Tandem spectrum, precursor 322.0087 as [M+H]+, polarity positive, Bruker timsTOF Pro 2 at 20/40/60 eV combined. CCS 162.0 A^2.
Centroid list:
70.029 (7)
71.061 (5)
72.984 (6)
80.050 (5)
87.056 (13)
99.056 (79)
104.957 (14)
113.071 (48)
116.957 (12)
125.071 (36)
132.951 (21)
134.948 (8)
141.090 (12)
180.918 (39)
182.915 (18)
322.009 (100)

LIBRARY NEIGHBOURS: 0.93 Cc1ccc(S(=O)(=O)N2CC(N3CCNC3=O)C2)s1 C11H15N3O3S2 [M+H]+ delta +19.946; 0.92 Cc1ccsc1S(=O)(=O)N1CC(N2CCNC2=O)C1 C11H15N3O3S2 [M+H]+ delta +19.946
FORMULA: C10H12ClN3O3S2
FRAGMENTS: 180.918 C4H2ClO2S2+; 125.071 C6H9N2O+; 116.957 C4H2ClS+; 113.071 C5H9N2O+; 99.056 C4H7N2O+; 87.056 C3H7N2O+; 80.050 C5H6N+; 70.029 C3H4NO+
SMILES: O=C1NCCN1C1CN(S(=O)(=O)c2sccc2Cl)C1
NAME: 1-{1-[(3-chlorothiophen-2-yl)sulfonyl]azetidin-3-yl}imidazolidin-2-one
